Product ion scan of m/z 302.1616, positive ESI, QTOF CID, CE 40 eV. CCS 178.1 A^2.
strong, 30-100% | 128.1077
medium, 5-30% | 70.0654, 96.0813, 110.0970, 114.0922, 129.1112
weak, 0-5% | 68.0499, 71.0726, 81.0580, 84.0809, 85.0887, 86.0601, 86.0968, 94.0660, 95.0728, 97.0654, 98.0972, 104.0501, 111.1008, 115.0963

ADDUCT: [M+H]+
NEUTRAL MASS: 301.1539
PRECURSOR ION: C15H20N5O2+
FRAGMENTS: 128.1077 C7H14NO+, 114.0922 C6H12NO+, 110.0970 C7H12N+
FORMULA: C15H19N5O2
RDBE: 9
GROUPS: amide, benzene ring, morpholine
SMILES: CC1CN(C(=O)Cn2nnc(-c3ccccc3)n2)CC(C)O1
